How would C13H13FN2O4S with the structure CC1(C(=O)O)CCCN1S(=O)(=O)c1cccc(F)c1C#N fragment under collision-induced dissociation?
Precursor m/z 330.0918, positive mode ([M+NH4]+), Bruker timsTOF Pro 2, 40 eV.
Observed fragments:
High (over 30%): 82.065 120.025 183.987 267.060
Mid (5 to 30%): 83.073 148.031 167.993 186.072 203.099
Low (up to 5%): 138.036 139.998 175.071 186.003 203.094 226.037 269.056
CCS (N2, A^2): 167.3
